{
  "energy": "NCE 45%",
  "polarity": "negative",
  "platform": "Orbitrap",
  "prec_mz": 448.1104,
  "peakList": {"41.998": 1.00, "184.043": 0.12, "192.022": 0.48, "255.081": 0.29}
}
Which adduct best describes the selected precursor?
[M-H]-
Formula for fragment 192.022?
C10H7ClNO-
Key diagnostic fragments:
41.998 = cyanate
Molecular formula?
C21H24ClN3O4S
Equivalents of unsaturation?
11
Substructure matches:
amide; lactam; sulfonamide; benzene ring; aryl chloride
Elucidated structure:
CCN(CC)S(=O)(=O)c1ccc(C(=O)NC2CC(=O)N(c3ccc(Cl)cc3)C2)cc1
